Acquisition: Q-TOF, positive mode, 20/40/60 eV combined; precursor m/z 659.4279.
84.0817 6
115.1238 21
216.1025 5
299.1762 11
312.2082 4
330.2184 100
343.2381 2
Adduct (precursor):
[2M+H]+
What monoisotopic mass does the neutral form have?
329.2103
What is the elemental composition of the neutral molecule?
C19H27N3O2
Translate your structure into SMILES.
CNCC1CCCN1C(=O)C1CCN(c2ccc(C)c(C)c2)C1=O
